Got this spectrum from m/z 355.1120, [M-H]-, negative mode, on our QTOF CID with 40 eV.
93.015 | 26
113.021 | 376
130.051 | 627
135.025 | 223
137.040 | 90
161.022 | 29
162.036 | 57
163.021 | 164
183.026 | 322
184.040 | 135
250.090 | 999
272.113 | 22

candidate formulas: C16H18F2N2O5 (+2.5 ppm), C19H18ClFN4 (-3.2 ppm), C16H21ClF4O2 (+7.5 ppm), C13H20ClF3N4O2 (-9.6 ppm); 100 CHNOPSFCl formulas within 10 ppm
formula: C16H18F2N2O5
fragments: 184.040 C11H6NO2-; 162.036 C9H5FNO-; 130.051 C5H8NO3-; 113.021 C6H3F2-
smiles: C(C)(=O)NC(CC(=O)N1CCOCC1C(=O)O)c1c(F)cccc1F
